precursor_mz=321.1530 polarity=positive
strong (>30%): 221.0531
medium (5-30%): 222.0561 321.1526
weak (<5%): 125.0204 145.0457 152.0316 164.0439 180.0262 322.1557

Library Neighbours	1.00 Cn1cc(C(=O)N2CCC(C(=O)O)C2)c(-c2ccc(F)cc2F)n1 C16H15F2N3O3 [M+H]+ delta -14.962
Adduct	[M+H]+
Candidate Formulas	C11H16N10O2 (-0.1 ppm), C16H18F2N4O (+2.7 ppm), C10H21ClN8O2 (-5.9 ppm); 34 CHNOPSFCl formulas within 10 ppm
Formula	C16H18F2N4O
Fragments	221.0531 C11H7F2N2O+
Smiles	CN(C(=O)c1cn(C)nc1-c1ccc(F)cc1F)C1CCNC1
Name	3-(2,4-difluorophenyl)-N,1-dimethyl-N-(pyrrolidin-3-yl)-1H-pyrazole-4-carboxamide
Instrument	Bruker timsTOF Pro 2
Collision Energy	stepped 20/40/60 eV
Ccs	174.2
